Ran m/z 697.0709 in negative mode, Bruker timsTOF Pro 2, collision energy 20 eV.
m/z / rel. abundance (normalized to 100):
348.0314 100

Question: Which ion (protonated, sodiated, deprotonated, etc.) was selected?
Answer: [2M-H]-
Question: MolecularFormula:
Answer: C13H16ClNO6S
Question: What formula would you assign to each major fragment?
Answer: 348.0314 C13H15ClNO6S-
Question: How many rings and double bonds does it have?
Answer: 6
Question: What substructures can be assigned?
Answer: carboxylic acid; ester; methoxy; sulfonamide; benzene ring; aryl chloride
Question: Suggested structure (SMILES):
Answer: CCC(C(=O)O)N(C)S(=O)(=O)c1ccc(C(=O)OC)c(Cl)c1
Question: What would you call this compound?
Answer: 2-[N-methyl-3-chloro-4-(methoxycarbonyl)benzenesulfonamido]butanoic acid
